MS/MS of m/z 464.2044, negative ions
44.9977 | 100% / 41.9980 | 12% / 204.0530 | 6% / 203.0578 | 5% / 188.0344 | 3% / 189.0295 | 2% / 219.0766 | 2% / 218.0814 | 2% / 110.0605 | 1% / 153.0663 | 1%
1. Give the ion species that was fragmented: [M+HCOO]-
2. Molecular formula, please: C21H29N3O6
3. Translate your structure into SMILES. CCOC(=O)C1CCN(C(=O)NC2CC(=O)N(c3ccc(OC)c(OC)c3)C2)CC1
4. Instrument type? Orbitrap ID-X
5. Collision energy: NCE 60
